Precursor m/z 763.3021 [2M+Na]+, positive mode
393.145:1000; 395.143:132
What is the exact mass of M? 370.1560. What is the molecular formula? C20H23ClN4O. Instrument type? Bruker timsTOF Pro 2. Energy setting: stepped 20/40/60 eV. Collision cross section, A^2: 258.2.
